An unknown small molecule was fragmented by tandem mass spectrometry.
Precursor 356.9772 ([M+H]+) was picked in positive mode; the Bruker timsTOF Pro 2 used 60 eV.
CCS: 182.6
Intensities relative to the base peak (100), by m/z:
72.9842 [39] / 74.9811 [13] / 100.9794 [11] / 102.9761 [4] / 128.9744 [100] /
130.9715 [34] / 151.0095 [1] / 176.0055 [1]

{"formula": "C13H9ClN2O4S2", "smiles": "CS(=O)(=O)c1ccc2nc(NC(=O)c3ccc(Cl)o3)sc2c1"}
